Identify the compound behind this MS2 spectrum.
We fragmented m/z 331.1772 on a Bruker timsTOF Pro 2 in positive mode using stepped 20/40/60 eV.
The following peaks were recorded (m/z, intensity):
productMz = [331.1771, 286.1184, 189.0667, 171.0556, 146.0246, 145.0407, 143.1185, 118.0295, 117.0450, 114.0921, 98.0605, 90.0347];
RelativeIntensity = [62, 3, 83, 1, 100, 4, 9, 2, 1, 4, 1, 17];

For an [M+H]+ ion, the uncharged species has mass 331.1772 - 1.0073 = 330.1699 Da.
For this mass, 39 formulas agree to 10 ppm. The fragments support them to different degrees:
C10H22N10OS +0.1 ppm, 98%
C17H22N4O3 +2.2 ppm, 100%
C12H23ClN8O +4.8 ppm, 96%
Rather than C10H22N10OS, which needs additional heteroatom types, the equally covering C17H22N4O3 is selected (+2.2 ppm, RDBE 9).
Subformula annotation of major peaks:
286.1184 C15H16N3O3+, loss of dimethylamine or ethylamine (C2H7N)
189.0667 C10H9N2O2+, loss of C7H14N2O
145.0407 C8H5N2O+, loss of C9H18N2O2
143.1185 C7H15N2O+, loss of C10H8N2O2
114.0921 C6H12NO+, loss of C11H11N3O2
Annotated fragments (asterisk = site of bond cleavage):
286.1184 *C(=O)C1CCN(c2nc3ccccc3c(=O)n2CCO)C1
189.0667 *c1nc2ccccc2c(=O)n1CCO
145.0407 *c1nc2ccccc2c(=O)n1*
143.1185 *N1CCC(C(=O)N(C)C)C1
Compound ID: 1-[3-(2-hydroxyethyl)-4-oxo-3,4-dihydroquinazolin-2-yl]-N,N-dimethylpyrrolidine-3-carboxamide; molecular formula C17H22N4O3; SMILES CN(C)C(=O)C1CCN(c2nc3ccccc3c(=O)n2CCO)C1
